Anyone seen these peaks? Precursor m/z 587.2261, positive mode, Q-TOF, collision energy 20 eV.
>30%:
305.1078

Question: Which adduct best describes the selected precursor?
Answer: [2M+Na]+
Question: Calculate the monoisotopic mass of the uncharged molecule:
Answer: 282.1180
Question: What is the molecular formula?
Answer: C14H16F2N2O2
